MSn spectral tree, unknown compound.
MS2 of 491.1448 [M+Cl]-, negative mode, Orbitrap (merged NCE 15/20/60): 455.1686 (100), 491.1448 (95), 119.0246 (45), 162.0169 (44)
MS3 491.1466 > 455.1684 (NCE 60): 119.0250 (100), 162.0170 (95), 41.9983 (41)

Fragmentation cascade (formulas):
C24H23ClF3N4O2- -(ClH)-> C24H22F3N4O2-
Provide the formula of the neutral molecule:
C24H23F3N4O2
Compound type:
Organoheterocyclic compounds > Piperidines > Benzylpiperidines
Deduced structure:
O=C(Nc1cccnc1)N1CCC(Cc2cccc(Oc3ccc(C(F)(F)F)cn3)c2)CC1
